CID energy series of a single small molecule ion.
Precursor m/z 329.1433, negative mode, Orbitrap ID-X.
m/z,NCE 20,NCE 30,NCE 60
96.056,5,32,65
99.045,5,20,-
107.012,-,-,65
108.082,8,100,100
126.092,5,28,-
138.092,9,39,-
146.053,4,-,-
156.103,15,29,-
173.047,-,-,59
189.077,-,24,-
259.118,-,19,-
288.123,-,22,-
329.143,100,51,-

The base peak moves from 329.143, C14H19F2N4O3-, at the lowest energy to 108.082, C7H10N-, at the highest.
{"adduct": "[M-H]-", "fragments": "189.077 C9H9N4O-, 156.103 C8H14NO2-, 138.092 C8H12NO-, 126.092 C7H12NO-, 108.082 C7H10N-, 99.045 C5H7O2-, 96.056 C4H6N3-", "formula": "C14H20F2N4O3", "smiles": "Cn1ncc(NC(=O)N2CCOC(C3CCCO3)C2)c1C(F)F"}
